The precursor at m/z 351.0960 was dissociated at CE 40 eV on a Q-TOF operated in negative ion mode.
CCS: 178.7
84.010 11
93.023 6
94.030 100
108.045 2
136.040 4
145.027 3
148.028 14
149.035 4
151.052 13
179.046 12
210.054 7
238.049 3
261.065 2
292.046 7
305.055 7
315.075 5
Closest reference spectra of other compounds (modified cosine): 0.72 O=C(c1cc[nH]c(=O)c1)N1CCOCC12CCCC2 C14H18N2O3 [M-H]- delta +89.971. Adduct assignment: [M-H]-. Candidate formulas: C17H15F3N2O3 (-0.6 ppm), C19H19ClF2O2 (-2.5 ppm), C14H17ClN6O3 (-5.1 ppm); 108 CHNOPSFCl formulas within 10 ppm. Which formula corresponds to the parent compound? C17H15F3N2O3. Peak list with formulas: 315.075 C17H10F3N2O-; 305.055 C15H8F3N2O2-; 292.046 C14H7F3N2O2-; 210.054 C11H7F3N-; 179.046 C8H7N2O3-; 151.052 C7H7N2O2-; 148.028 C7H4N2O2-; 94.030 C5H4NO-. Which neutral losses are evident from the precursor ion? H4O2 (two waters) to 315.075. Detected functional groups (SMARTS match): amide, alcohol, benzene ring, pyridine, pyrrolidine, trifluoromethyl. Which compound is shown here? 6-{4-hydroxy-2-[3-(trifluoromethyl)phenyl]pyrrolidine-1-carbonyl}-1,2-dihydropyridin-2-one. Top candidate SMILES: O=C(c1cccc(=O)[nH]1)N1CC(O)CC1c1cccc(C(F)(F)F)c1.
